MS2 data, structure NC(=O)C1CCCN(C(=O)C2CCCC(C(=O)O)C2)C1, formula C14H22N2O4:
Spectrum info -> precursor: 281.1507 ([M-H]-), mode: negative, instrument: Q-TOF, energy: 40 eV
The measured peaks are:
strong (>30%): 109.066 [C7H9O-] 127.088 [C6H11N2O-] 152.072 [C8H10NO2-] 153.056 [C8H9O3-]
medium (5-30%): 98.062 [C5H8NO-] 107.051 [C7H7O-] 126.093 [C7H12NO-]
weak (<5%): 80.051 [C5H6N-] 170.080 263.140 [C14H19N2O3-] 281.150 [C14H21N2O4-]
CCS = 165.9
